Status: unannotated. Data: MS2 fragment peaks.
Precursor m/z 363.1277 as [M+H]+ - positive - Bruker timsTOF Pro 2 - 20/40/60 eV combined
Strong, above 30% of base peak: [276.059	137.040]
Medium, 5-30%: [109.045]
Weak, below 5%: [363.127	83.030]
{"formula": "C19H20ClFN2O2", "smiles": "c1(C(=O)Nc2ccc(CN3CCOCC3)c(Cl)c2)ccc(F)c(C)c1"}
